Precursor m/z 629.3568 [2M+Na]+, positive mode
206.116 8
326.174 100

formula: C18H25NO3
groups: amide, alcohol, benzene ring
smiles: C1Cc2cc(C)ccc2OC1C(=O)NC1CCCC(CO)C1
instrument: Bruker timsTOF Pro 2
collision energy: 60 eV
ccs: 252.3
